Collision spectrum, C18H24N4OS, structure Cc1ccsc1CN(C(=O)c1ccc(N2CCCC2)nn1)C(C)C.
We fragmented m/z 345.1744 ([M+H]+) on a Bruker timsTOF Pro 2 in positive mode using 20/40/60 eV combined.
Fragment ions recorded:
intense (over 30%)	111.0272, 345.1749
moderate (5 to 30%)	77.0389, 176.0825, 219.1243, 235.1556
faint (up to 5%)	67.0545, 120.0817, 148.0794, 150.1031, 193.1089, 233.1400
